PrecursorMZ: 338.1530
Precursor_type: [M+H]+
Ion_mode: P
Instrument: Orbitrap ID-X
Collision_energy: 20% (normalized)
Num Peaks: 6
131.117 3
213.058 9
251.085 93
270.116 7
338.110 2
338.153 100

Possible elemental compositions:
C15H25ClFNO4 (+0.3 ppm), C16H23N3O3S (-0.9 ppm), C16H20F5NO (-2.3 ppm), C8H22ClF2N7O3 (+4.9 ppm); 24 CHNOPSFCl formulas within 5 ppm
Predicted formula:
C16H23N3O3S
Sum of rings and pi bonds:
7
What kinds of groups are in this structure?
sulfonamide, benzene ring, imidazole
What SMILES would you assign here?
CCOc1ccc(S(=O)(=O)NCCCn2ccnc2)c(C)c1C
